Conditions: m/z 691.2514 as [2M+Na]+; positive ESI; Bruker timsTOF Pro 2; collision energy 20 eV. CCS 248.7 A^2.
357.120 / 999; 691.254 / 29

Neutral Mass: 334.1304
Formula: C15H18F4N2O2
